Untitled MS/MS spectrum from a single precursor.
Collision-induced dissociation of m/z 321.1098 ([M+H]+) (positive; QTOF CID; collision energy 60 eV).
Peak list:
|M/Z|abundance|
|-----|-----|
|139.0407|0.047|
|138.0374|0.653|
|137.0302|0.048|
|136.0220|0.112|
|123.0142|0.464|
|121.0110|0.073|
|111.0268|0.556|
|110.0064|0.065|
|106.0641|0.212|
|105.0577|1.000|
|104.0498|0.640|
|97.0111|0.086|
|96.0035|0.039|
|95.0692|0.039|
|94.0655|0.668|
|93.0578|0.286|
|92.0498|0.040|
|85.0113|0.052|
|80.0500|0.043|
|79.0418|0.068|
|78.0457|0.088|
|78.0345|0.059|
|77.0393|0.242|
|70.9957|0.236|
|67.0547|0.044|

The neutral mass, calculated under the [M+H]+ assumption, is 321.1098 - 1.0073 = 320.1025 Da.
70 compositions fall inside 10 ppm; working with C16H20N2OS2 (+2.6 ppm; RDBE 8).
Breaking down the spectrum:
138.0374 C7H8NS+, loss of C9H13NOS
136.0220 C7H6NS+, loss of C9H15NOS
123.0142 C6H5NS+, loss of C10H16NOS
111.0268 C6H7S+, loss of C10H14N2OS
97.0111 C5H5S+, loss of C11H16N2OS
94.0655 C6H8N+, loss of C10H13NOS2
93.0578 C6H7N+, loss of C10H14NOS2
Taken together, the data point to [(3S,4R)-1-[(2-cyclopropyl-1,3-thiazol-5-yl)methyl]-4-(thiophen-3-yl)pyrrolidin-3-yl]methanol (C16H20N2OS2; C1C(c2ccsc2)C(CO)CN1Cc1cnc(C2CC2)s1).
